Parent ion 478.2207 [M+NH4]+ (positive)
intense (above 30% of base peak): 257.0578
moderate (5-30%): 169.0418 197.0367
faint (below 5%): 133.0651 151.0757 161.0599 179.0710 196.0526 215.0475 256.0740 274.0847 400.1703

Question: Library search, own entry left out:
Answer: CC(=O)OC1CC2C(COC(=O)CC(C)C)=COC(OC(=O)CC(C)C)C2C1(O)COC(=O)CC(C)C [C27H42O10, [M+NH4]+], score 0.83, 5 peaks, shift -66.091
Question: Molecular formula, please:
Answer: C22H33ClO8
Question: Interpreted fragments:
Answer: 257.0578 C12H14ClO4+, 197.0367 C10H10ClO2+, 169.0418 C9H10ClO+
Question: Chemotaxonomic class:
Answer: Prenol lipids / Monoterpenoids
Question: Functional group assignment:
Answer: ester, alcohol
Question: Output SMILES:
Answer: CC(=O)OC1CC2C(COC(=O)CC(C)C)=COC(OC(=O)CC(C)C)C2C1(O)CCl
Question: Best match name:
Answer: Chlorovaltrate K
Question: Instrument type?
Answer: Orbitrap ID-X
Question: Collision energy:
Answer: NCE 20
